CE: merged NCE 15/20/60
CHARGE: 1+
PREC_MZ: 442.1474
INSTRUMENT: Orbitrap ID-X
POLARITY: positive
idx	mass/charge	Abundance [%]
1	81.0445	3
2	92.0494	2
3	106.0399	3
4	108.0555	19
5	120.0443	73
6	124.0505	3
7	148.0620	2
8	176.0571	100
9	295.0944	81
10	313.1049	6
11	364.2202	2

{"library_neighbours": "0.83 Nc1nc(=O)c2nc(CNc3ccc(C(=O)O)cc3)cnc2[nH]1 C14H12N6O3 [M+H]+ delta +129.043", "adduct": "[M+H]+", "formula": "C19H19N7O6", "precursor_ion": "C19H20N7O6+", "np_class": "Alkaloids > Pseudoalkaloids", "smiles": "Nc1nc(=O)c2nc(CNc3ccc(C(=O)NC(CCC(=O)O)C(=O)O)cc3)cnc2[nH]1", "name": "2-((4-((2-Amino-4-Oxo-1H-Pteridin-6-Yl)Methylamino)Benzoyl)Amino)Pentanedioic Acid"}
